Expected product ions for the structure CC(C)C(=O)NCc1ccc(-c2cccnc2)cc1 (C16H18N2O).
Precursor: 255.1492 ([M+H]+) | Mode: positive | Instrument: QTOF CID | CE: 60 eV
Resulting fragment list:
Product m/z	I
168.0811	100
169.0886	74
183.0923	61
167.0734	60
154.0656	39
156.0808	26
141.0701	22
91.0545	14
182.0967	10
115.0544	10
127.0544	8
128.0622	8
78.0341	8
129.0673	7
90.0466	6
166.0658	5
Ion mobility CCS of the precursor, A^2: 171.9
